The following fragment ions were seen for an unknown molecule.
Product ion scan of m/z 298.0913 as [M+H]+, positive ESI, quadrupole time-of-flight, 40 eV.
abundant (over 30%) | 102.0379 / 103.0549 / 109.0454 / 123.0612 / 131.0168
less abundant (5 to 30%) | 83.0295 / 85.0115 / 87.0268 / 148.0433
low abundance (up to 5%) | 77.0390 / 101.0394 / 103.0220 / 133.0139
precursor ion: C14H17FNO3S+
fragments: 148.0433 C5H10NO2S+; 123.0612 C8H8F+; 109.0454 C7H6F+; 102.0379 C4H8NS+; 87.0268 C4H7S+; 77.0390 C6H5+
formula: C14H16FNO3S
rdbe: 7
groups: carboxylic acid, amide, thioether, benzene ring, aryl fluoride
smiles: O=C(CCc1ccc(F)cc1)NC1(C(=O)O)CCSC1
